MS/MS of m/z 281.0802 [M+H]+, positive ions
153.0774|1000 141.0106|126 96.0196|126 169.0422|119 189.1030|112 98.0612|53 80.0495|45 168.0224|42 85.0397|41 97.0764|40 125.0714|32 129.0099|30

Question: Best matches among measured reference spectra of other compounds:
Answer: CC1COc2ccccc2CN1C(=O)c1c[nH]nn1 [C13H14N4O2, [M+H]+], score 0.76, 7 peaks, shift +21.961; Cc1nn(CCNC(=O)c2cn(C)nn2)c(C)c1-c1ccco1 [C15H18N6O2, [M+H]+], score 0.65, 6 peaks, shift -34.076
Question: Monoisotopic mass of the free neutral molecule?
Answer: 280.0727
Question: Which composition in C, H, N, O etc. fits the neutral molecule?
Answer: C12H13ClN4O2
Question: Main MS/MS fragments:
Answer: 169.0422 C9H10ClO+; 168.0224 C8H7ClNO+; 153.0774 C6H9N4O+; 141.0106 C7H6ClO+; 129.0099 C6H6ClO+; 96.0196 C3H2N3O+
Question: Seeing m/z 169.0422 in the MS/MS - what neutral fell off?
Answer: C3H4N4O
Question: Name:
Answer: N-[2-(4-chlorophenoxy)propyl]-1H-1,2,3-triazole-4-carboxamide
Question: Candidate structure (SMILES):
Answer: CC(CNC(=O)c1c[nH]nn1)Oc1ccc(Cl)cc1
Question: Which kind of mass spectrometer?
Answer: Bruker timsTOF Pro 2
Question: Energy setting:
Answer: 20 eV
Question: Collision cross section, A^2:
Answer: 166.0
